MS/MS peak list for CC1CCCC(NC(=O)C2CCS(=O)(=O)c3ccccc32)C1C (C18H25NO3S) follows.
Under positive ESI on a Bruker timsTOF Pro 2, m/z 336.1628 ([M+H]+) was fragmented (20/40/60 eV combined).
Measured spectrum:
strong (>30%): 116.0628 [C9H8+] 181.0326 [C9H9O2S+] 209.0272 [C10H9O3S+] 226.0536 [C10H12NO3S+] 336.1626 [C18H26NO3S+]
medium (5-30%): 115.0552 [C9H7+] 117.0702 [C9H9+] 135.0269 [C8H7S+]
